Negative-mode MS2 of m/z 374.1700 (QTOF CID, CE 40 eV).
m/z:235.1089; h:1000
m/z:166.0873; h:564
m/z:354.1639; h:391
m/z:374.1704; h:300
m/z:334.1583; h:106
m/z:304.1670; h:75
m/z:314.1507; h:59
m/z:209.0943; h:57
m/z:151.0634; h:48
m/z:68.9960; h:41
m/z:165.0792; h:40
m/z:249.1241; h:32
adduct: [M-H]-
neutral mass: 375.1770
formula: C17H24F3N3O3
fragments: 354.1639 C17H22F2N3O3-; 235.1089 C12H15N2O3-; 166.0873 C9H12NO2-
neutral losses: FH (hydrogen fluoride) to 354.1639
smiles: N1(CC(F)(F)F)CCCN(C(=O)c2[nH]c(CC)c(C(=O)OC)c2C)CC1
name: methyl 2-ethyl-4-methyl-5-[4-(2,2,2-trifluoroethyl)-1,4-diazepane-1-carbonyl]-1H-pyrrole-3-carboxylate
